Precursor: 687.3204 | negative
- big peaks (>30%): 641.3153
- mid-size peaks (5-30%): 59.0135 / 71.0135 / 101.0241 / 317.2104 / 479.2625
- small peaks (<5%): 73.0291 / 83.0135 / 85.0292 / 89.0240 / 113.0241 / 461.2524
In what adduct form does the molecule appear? [M+HCOO]-. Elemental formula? C32H50O13. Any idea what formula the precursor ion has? C33H51O15-. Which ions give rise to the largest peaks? 641.3153 C32H49O13-; 479.2625 C26H39O8-; 317.2104 C20H29O3-. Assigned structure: C=C1CC23CCC4C(C)(C(=O)O)CCCC4(C)C2CCC1(OC1OC(CO)C(O)C(O)C1OC1OC(CO)C(O)C(O)C1O)C3. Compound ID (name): Steviolbioside. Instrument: Orbitrap ID-X. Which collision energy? NCE 15/20/60 merged.
